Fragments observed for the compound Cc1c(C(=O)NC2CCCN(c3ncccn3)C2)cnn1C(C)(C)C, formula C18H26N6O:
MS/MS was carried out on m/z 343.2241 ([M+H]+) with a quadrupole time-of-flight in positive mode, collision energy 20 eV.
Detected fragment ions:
109.040:32 162.103:9 165.103:60 179.130:5 205.109:2 287.162:40 343.225:100
Ion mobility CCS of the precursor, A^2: 186.8
